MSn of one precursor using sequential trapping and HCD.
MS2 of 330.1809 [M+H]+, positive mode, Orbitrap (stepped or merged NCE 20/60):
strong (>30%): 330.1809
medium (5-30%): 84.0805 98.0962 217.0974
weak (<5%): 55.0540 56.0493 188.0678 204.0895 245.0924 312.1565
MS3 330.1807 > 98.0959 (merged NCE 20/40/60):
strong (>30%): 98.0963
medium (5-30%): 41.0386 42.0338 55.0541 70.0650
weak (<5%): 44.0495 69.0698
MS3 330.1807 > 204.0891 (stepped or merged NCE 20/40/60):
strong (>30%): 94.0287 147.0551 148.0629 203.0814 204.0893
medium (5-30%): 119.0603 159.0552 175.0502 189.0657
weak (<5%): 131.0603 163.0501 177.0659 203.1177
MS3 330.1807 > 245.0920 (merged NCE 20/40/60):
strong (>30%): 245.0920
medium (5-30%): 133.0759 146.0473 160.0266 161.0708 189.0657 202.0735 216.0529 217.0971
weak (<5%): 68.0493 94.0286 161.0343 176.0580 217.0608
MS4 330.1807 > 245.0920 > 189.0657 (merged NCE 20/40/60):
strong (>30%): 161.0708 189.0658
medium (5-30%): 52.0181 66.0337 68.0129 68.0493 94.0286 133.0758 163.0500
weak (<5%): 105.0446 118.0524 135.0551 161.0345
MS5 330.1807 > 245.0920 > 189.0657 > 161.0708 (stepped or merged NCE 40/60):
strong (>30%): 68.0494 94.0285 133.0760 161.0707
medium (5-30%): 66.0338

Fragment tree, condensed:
C18H24N3O3+ -(C12H12N2O3)-> C6H12N+
C18H24N3O3+ -(C7H12NO)-> C11H12N2O2+
C18H24N3O3+ -(C5H11N)-> C13H13N2O3+ -(C3H4O)-> C10H9N2O2+ -(CO)-> C9H9N2O+
1. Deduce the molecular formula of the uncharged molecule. C18H23N3O3
2. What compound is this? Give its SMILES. C(C(=O)N1CCCCC1)n1c(CC)nc2cc3c(cc21)OCCO3
